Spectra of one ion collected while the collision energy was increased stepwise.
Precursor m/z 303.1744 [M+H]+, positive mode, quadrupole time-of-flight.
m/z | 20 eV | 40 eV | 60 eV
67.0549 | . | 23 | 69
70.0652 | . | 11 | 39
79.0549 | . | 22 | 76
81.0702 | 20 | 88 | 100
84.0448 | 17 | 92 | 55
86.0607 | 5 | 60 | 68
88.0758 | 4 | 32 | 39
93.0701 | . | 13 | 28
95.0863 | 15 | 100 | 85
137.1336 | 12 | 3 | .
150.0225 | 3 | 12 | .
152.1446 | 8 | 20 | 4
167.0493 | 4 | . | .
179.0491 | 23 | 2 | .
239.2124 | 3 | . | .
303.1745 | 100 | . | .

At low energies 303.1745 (C14H27N2O3S+) dominates the spectrum; 81.0702 (C6H9+) does so at high energies.
{"fragments": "152.1446 C10H18N+; 150.0225 C4H8NO3S+; 137.1336 C10H17+; 95.0863 C7H11+; 93.0701 C7H9+; 88.0758 C4H10NO+; 86.0607 C4H8NO+; 84.0448 C4H6NO+", "formula": "C14H26N2O3S", "smiles": "O=S(=O)(N1CCOCC1)N1CCCC1C1CCCCC1"}
